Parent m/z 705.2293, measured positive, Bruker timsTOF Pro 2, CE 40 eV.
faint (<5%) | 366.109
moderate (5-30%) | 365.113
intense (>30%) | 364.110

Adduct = [2M+Na]+
Formula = C18H19N3O2S
